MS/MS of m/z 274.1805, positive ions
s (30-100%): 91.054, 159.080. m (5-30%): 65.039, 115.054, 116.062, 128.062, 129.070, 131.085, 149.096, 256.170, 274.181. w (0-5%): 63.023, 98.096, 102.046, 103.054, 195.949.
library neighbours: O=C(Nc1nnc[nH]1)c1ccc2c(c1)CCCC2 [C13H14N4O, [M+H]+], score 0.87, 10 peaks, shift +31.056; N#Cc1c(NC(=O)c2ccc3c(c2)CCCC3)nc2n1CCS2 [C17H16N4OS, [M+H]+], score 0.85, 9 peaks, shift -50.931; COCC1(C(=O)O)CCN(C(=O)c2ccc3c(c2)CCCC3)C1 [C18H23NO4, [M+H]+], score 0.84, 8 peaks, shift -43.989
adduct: [M+H]+
candidate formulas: C17H23NO2 (+1.3 ppm), C7H21F2N7O2 (+2.7 ppm), C12H24ClN5 (+4.4 ppm); 5 CHNOPSFCl formulas within 5 ppm
formula: C17H23NO2
fragments: 256.170 C17H22NO+; 159.080 C11H11O+; 116.062 C9H8+; 91.054 C7H7+; 65.039 C5H5+
smiles: CC1(O)CCCN(C(=O)c2ccc3c(c2)CCCC3)C1
instrument: Orbitrap ID-X, MSn scans merged into one pseudo-MS2
collision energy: stepped or merged NCE 20/30/40/60
